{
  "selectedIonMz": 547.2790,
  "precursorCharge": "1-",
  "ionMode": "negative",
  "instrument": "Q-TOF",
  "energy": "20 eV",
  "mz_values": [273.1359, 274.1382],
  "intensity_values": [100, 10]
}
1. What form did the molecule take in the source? [2M-H]-
2. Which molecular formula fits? C14H18N4O2
